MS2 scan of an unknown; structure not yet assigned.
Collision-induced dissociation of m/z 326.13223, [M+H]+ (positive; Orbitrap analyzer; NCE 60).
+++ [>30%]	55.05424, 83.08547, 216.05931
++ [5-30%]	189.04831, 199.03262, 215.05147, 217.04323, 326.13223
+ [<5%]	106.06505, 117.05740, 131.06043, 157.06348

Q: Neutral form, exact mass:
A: 325.1249
Q: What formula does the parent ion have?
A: C18H20N3OS+
Q: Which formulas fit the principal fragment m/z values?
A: 216.05931 C11H10N3S+; 199.03262 C11H7N2S+; 117.05740 C8H7N+; 106.06505 C7H8N+; 83.08547 C6H11+; 55.05424 C4H7+
Q: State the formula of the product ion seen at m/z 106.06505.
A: C7H8N+
Q: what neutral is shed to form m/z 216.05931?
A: C7H10O
Q: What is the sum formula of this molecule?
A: C18H19N3OS
Q: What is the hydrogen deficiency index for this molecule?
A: 11
Q: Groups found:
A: amide, benzene ring, imidazole, thiazole
Q: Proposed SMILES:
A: O=C(Nc1ccc(-c2cn3ccsc3n2)cc1)C1CCCCC1
